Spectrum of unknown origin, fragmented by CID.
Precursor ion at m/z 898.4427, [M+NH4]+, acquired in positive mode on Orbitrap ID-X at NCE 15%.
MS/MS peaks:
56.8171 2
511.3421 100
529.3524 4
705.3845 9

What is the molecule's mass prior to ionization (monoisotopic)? 880.4093. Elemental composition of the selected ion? C44H68NO18+. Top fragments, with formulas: 705.3845 C38H57O12+; 529.3524 C32H49O6+; 511.3421 C32H47O5+. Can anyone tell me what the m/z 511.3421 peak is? C32H47O5+. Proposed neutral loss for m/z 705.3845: C6H11NO6. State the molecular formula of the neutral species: C44H64O18. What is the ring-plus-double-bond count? 13. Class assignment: Terpene glycosides. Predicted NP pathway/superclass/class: Terpenoids; Triterpenoids; Oleanane triterpenoids. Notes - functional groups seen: carboxylic acid; ester; ketone; alcohol; glycoside. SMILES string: CC(=O)OC1CC(C)(C(=O)O)CC2C3=CC(=O)C4C5(C)CCC(OC6OC(C(=O)O)C(O)C(O)C6OC6OC(C(=O)O)C(O)C(O)C6O)C(C)(C)C5CCC4(C)C3(C)CCC12C. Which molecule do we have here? 22-Acetoxyglycyrrhizin.
